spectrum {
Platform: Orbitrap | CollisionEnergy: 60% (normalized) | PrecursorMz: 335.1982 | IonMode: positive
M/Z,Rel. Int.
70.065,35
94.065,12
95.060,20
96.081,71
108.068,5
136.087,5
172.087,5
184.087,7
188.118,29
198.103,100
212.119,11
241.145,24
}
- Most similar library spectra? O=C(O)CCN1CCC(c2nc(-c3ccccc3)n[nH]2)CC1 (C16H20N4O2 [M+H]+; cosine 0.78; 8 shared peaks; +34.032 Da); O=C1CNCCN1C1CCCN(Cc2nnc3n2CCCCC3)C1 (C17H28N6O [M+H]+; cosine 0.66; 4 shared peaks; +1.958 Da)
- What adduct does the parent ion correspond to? [M+H]+
- State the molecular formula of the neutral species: C19H22N6
- Tentative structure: Cc1ccnc(CN2CCC(c3nc(-c4ccccc4)n[nH]3)CC2)n1
